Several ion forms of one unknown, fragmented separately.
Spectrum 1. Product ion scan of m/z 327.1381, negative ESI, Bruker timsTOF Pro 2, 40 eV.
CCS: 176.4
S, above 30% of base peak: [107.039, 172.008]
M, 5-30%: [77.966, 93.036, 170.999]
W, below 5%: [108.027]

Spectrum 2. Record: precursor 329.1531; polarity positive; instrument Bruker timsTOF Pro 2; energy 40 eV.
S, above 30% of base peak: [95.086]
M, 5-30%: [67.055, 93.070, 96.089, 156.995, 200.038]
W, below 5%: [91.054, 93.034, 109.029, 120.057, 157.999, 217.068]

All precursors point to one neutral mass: 328.1454 from 327.1381 as [M-H]-, 328.1458 from 329.1531 as [M+H]+.
- Formula: C15H24N2O4S
- Note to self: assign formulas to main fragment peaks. from the [M-H]- precursor, 172.008 C6H6NO3S-; 170.999 C6H5NO3S-; 93.036 C6H5O-; 77.966 NO2S-
- What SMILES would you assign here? NS(=O)(=O)c1ccc(OCCNC2(CCO)CCCC2)cc1
